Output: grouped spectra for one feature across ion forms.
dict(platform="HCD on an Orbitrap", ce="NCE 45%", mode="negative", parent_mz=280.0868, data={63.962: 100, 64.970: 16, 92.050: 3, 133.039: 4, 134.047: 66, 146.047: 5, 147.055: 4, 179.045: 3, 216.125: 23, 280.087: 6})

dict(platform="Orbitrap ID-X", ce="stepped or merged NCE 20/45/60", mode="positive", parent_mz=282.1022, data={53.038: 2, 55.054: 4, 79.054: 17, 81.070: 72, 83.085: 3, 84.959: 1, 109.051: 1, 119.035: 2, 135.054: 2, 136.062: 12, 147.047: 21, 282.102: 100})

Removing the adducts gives 281.0941 from 280.0868 as [M-H]-; 281.0949 from 282.1022 as [M+H]+.
1. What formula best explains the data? C11H15N5O2S
2. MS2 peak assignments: from the [M-H]- precursor, 216.125 C11H14N5-; 146.047 C6H4N5-; 134.047 C5H4N5-; 64.970 HO2S-; 63.962 O2S-
3. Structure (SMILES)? O=S1(=O)CCC(CNc2ncnc3[nH]ncc23)CC1
